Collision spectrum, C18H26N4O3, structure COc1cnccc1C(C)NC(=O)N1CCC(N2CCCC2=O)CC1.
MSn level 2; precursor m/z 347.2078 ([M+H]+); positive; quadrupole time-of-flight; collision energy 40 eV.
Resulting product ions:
{"mass": [195.1136, 179.0825, 169.1344, 167.0828, 164.0592, 152.1080, 136.0765, 124.0768, 120.0450, 110.0610, 106.0662, 96.0818, 86.0609, 84.0819], "intensity": [100, 44, 23, 27, 6, 24, 56, 53, 5, 2, 20, 5, 19, 15]}
